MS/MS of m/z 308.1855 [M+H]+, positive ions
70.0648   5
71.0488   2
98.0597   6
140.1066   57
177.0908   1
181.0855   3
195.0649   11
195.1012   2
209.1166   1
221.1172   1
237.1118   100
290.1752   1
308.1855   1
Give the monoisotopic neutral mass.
307.1784
State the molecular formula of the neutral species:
C17H25NO4
Product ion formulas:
237.1118 C13H17O4+; 195.0649 C10H11O4+; 140.1066 C8H14NO+
Substance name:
Buflomedil
Proposed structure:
COc1cc(OC)c(C(=O)CCCN2CCCC2)c(OC)c1
Which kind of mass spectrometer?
Orbitrap ID-X
Which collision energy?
30% (normalized)
